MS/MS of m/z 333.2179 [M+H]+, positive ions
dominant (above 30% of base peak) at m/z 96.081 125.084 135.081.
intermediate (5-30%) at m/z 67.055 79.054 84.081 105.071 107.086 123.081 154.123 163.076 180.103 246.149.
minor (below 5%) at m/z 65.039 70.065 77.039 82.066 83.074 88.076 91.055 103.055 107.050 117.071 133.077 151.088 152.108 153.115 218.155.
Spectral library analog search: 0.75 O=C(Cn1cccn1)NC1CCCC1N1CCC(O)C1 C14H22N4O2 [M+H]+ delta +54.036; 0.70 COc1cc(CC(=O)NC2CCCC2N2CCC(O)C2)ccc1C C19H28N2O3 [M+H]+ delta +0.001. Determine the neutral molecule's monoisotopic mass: 332.2100. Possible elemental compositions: C19H28N2O3 (+1.9 ppm), C16H29F5O (-9.7 ppm), C15H24N8O (+10.0 ppm); 19 CHNOPSFCl formulas within 10 ppm. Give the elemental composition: C19H28N2O3. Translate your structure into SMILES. CCc1ccc(OCC(=O)NC2CCCC2N2CCC(O)C2)cc1. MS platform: Bruker timsTOF Pro 2. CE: 40 eV. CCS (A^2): 188.7.
